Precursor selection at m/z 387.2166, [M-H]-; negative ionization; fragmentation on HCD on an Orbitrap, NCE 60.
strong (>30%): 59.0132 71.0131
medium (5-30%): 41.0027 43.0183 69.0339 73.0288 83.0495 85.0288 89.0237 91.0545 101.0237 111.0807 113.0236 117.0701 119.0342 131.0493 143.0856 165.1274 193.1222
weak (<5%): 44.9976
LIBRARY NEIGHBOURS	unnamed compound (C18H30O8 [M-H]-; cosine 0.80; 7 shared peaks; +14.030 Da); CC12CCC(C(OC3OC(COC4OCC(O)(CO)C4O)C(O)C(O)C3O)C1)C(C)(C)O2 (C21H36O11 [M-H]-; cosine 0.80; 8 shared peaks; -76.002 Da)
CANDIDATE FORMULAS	C16H29FN6O4 (+1.1 ppm), C13H30F2N6O5 (-1.8 ppm), C23H32O5 (-2.8 ppm), C19H33F5S (+4.0 ppm), C19H28N6O3 (+4.1 ppm); 29 CHNOPSFCl formulas within 5 ppm
FORMULA	C23H32O5
RDBE	8
